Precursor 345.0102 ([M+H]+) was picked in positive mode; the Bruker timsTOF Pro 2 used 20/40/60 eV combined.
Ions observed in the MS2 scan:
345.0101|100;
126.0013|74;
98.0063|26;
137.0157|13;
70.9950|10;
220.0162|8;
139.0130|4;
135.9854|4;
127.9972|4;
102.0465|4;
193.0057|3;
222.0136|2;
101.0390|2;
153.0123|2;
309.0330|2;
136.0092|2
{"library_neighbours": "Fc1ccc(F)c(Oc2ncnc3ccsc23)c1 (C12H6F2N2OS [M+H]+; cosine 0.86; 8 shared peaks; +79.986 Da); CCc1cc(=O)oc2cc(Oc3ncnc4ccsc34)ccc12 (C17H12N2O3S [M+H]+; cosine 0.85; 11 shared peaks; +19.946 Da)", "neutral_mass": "344.0022", "formula": "C16H9ClN2O3S", "precursor_ion": "C16H10ClN2O3S+", "smiles": "Cc1cc(=O)oc2cc(Oc3ncnc4ccsc34)c(Cl)cc12", "name": "6-chloro-4-methyl-7-{thieno[3,2-d]pyrimidin-4-yloxy}-2H-chromen-2-one"}
